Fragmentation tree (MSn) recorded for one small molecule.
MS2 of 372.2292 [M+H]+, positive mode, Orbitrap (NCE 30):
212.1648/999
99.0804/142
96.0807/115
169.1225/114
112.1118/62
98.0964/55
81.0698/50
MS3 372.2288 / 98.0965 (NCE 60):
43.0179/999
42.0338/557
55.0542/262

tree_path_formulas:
C21H30N3O3+, minus C15H18N2O3 gives C6H12N+
{"formula": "C21H29N3O3", "smiles": "Cc1ccc(-c2nnc(CN3CCC(OCC4CCCCO4)CC3)o2)cc1"}
